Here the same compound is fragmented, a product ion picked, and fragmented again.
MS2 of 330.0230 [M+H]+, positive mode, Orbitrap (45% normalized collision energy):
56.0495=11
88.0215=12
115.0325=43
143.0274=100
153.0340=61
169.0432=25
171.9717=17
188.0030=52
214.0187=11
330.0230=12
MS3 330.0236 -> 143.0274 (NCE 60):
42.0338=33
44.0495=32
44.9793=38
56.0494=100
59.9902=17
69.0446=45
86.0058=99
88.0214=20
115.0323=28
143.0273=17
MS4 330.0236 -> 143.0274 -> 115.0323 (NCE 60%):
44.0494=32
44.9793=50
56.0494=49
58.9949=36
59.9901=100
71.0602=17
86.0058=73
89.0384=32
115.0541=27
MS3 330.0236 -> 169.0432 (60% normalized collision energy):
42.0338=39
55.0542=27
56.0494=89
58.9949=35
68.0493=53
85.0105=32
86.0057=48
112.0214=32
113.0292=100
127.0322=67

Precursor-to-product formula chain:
C13H14Cl2N3OS+ -(C8H7Cl2N)-> C5H7N2OS+ -(CO)-> C4H7N2S+
C13H14Cl2N3OS+ -(C6H5Cl2N)-> C7H9N2OS+
State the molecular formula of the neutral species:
C13H13Cl2N3OS
Molecule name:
2-[4-(3,4-dichlorophenyl)-1-piperazinyl]-1,3-thiazol-4(5H)-one
Annotation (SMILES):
O=C1CSC(N2CCN(c3ccc(Cl)c(Cl)c3)CC2)=N1
